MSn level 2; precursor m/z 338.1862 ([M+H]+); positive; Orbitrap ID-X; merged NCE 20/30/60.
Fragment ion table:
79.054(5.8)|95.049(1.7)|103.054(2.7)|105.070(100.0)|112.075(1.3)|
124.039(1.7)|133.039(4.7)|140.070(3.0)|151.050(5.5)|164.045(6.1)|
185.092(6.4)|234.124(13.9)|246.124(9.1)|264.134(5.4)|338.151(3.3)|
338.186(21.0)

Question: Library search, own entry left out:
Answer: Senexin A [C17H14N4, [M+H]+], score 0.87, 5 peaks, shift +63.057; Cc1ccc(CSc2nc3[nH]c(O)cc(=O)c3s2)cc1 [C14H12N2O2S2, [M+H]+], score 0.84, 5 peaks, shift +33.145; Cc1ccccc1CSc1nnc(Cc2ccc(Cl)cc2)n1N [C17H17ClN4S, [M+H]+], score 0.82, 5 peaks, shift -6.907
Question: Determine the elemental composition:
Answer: C20H23N3O2
Question: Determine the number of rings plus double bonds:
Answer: 11
Question: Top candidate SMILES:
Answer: Cc1ccc(Cn2c(=O)n(CCC(C)C)c(=O)c3cccnc32)cc1
